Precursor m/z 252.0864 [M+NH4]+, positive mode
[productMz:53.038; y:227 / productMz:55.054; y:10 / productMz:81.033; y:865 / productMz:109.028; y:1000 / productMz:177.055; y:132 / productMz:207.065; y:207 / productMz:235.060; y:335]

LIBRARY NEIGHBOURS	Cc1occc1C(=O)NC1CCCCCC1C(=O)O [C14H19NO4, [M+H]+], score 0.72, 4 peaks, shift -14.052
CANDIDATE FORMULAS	C12H10O5 (-1.1 ppm), C8H6F4N4 (-1.2 ppm), C6H11N4O4P (+3.3 ppm), C5H13ClF2N4S (+3.5 ppm), C7H10F4O4 (+4.5 ppm); 9 CHNOPSFCl formulas within 5 ppm
FORMULA	C12H10O5
FRAGMENTS	235.060 C12H11O5+, 207.065 C11H11O4+, 177.055 C10H9O3+, 109.028 C6H5O2+, 81.033 C5H5O+, 53.038 C4H5+
NEUTRAL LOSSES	H3N (ammonia from the adduct) to 235.060
CLASS	Organooxygen compounds
NAME	Cirsiumaldehyde
SMILES	c1cc(COCc2ccc(C=O)o2)oc1C=O
INSTRUMENT	Orbitrap ID-X
COLLISION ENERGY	stepped or merged NCE 15/20/60
